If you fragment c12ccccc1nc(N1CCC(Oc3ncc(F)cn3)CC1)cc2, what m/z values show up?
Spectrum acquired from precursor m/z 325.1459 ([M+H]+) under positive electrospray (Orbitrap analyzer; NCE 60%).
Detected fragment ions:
above 30% of base peak:
157.0758 [C10H9N2+]
5-30%:
146.0598 [C9H8NO+] 183.0915 [C12H11N2+]
below 5%:
128.0493 [C9H6N+] 211.1229 [C14H15N2+]
